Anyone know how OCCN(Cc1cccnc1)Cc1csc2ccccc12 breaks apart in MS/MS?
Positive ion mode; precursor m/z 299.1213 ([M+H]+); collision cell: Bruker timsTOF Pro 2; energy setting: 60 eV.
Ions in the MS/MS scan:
MZ | INTENSITY | Annotation
68.9800 | 46 | 
77.0390 | 38 | C6H5+
103.0547 | 141 | 
115.0546 | 59 | 
121.0111 | 25 | 
147.0267 | 999 | C9H7S+
Collision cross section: 168.1
